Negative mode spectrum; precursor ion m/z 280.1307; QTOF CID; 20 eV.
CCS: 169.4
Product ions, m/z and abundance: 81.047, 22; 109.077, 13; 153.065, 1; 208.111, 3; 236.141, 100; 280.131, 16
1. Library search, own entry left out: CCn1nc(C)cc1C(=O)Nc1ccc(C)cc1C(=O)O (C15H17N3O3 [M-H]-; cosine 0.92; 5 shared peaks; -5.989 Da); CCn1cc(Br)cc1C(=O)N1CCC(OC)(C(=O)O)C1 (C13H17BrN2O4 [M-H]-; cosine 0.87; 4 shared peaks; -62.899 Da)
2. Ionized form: [M-H]-
3. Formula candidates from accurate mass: C13H19N3O4 (+1.5 ppm), C8H20ClN7O2 (+4.5 ppm), C11H24FN3S2 (-5.7 ppm), C13H20ClN5 (-9.8 ppm); 16 CHNOPSFCl formulas within 10 ppm
4. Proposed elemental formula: C13H19N3O4
5. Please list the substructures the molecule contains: carboxylic acid; amide; morpholine; pyrazole
6. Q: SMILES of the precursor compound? CCn1nc(C)cc1C(=O)N1CCOCC1CC(=O)O
